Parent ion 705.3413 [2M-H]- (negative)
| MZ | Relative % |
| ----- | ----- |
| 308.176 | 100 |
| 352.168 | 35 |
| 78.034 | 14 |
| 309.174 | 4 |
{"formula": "C20H23N3O3", "smiles": "CN1CCCC(CNC(=O)c2ccc(C(=O)O)nc2)C1c1ccccc1", "instrument": "Bruker timsTOF Pro 2", "collision_energy": "60 eV", "ccs": "270.7"}
